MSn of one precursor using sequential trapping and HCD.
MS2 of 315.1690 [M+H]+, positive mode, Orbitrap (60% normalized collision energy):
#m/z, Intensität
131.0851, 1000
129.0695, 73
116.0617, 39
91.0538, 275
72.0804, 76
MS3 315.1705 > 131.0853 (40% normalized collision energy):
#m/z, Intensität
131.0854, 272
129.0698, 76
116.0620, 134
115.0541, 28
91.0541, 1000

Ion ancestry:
C18H23N2O3+ -(C8H12N2O3)-> C10H11+
FORMULA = C18H22N2O3
SMILES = CCCN(Cc1nc(C(=O)O)co1)C1CCc2ccccc2C1
